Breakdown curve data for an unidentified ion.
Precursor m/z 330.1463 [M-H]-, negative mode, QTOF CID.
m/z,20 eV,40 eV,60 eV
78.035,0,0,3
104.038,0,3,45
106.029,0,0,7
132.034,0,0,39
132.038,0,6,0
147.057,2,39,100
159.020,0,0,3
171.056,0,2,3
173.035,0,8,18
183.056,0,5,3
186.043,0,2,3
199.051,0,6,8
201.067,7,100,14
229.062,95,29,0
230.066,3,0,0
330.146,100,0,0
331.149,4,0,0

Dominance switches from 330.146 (C17H20N3O4-) to 147.057 (C8H7N2O-) across the collision energy range.
{"fragments": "229.062 C12H9N2O3-; 201.067 C11H9N2O2-; 173.035 C9H5N2O2-; 147.057 C8H7N2O-; 132.034 C7H4N2O-; 104.038 C6H4N2-", "formula": "C17H21N3O4", "smiles": "c12ccc(NC(=O)CCC(=O)N3CCCOCC3)cc1nc(C)o2"}
